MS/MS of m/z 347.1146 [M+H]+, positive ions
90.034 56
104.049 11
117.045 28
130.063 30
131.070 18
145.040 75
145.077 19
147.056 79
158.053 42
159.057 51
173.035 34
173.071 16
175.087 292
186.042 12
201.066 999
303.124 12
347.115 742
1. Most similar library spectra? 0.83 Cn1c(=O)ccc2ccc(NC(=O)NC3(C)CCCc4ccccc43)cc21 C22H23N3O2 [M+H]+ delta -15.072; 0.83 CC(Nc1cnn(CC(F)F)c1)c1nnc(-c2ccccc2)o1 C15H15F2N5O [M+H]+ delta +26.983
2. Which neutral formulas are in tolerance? C19H14N4O3 (+2.1 ppm), C10H21Cl2FN6O2 (-4.0 ppm), C11H18N6O5S (+4.0 ppm), C13H16F2N4O5 (-4.5 ppm), C15H20ClFN2O4 (-6.5 ppm); 90 CHNOPSFCl formulas within 10 ppm
3. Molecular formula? C19H14N4O3
4. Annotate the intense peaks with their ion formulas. 201.066 C11H9N2O2+; 175.087 C10H11N2O+; 147.056 C8H7N2O+
5. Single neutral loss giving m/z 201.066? C8H6N2O
6. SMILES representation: Cc1cc(O)c2cc(NC(=O)c3n[nH]c(=O)c4ccccc34)ccc2n1
7. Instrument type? Bruker timsTOF Pro 2
8. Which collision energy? stepped 20/40/60 eV
9. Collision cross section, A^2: 187.3
